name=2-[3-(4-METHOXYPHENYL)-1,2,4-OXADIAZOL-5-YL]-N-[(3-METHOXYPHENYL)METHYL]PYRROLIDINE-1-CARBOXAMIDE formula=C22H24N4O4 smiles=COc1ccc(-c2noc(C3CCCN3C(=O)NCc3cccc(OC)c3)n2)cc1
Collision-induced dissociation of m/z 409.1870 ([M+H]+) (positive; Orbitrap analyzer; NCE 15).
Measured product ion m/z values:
70.065 (100, C4H8N+), 246.124 (78, C13H16N3O2+), 233.128 (28, C13H17N2O2+), 261.123 (8), 409.187 (7, C22H25N4O4+), 366.181 (4), 121.065 (3, C8H9O+)
